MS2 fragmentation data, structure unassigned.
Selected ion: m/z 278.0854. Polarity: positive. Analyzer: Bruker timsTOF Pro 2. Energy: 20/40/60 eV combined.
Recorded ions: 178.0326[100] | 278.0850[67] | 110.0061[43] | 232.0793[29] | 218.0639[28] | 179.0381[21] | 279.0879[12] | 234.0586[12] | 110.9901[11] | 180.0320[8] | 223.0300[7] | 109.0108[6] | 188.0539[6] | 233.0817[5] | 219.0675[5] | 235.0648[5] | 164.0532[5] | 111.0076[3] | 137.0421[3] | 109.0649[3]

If [M+H]+ is correct, the neutral compound is 278.0854 - 1.0073 = 277.0781 Da.
Got 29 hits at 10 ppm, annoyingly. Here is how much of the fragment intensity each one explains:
C6H17ClFN5O2S +2.1 ppm, 61%
C8H14F3NO6 +2.9 ppm, 58%
C14H15NO3S +3.1 ppm, 80%
C8H16N5O2PS +6.8 ppm, 70%
C9H13F2N5OS -10.0 ppm, 76%
Alternative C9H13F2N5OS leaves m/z 234.0586 unexplained; C14H15NO3S annotates it as C12H12NO2S+.
Formula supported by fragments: C14H15NO3S, +3.1 ppm, RDBE 8.
With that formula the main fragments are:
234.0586 C12H12NO2S+, loss of C2H4O
232.0793 C13H14NOS+, loss of formic acid (or H2O + CO) (CH2O2)
223.0300 C10H9NO3S+, loss of C4H7
218.0639 C12H12NOS+, loss of C2H4O2
178.0326 C9H8NOS+, loss of C5H8O2
164.0532 C9H10NS+, loss of C5H6O3
Substructures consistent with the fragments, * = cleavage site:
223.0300 *OC(=O)Cc1nc(-c2cccs2)oc1C
178.0326 *Cc1nc(-c2cccs2)oc1C
Assigned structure c1csc(-c2nc(CC(=O)OCC(=C)C)c(C)o2)c1; molecular formula C14H15NO3S.
